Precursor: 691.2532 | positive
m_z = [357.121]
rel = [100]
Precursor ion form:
[2M+Na]+
Which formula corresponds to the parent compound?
C20H18N2O3
What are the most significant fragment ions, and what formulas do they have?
357.121 C20H18N2NaO3+
Instrument:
Bruker timsTOF Pro 2
Collision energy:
stepped 20/40/60 eV
Collision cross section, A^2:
256.6
